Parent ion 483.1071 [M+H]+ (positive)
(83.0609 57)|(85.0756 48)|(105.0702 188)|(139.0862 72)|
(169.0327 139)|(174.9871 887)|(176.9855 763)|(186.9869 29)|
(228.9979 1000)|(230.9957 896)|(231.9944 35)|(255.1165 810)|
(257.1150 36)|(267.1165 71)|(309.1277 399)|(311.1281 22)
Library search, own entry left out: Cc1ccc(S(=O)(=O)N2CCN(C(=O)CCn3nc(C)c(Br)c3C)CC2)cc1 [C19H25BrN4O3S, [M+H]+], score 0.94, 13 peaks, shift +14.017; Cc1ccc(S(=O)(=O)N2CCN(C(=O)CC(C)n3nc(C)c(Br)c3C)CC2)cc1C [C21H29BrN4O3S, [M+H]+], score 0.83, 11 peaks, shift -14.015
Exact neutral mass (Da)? 482.0987
Formula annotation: C20H27BrN4O3S
Proposed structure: Cc1ccc(S(=O)(=O)N2CCN(C(=O)CCn3nc(C)c(Br)c3C)CC2)cc1C
MS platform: Bruker timsTOF Pro 2
Collision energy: 40 eV
Collision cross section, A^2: 199.1
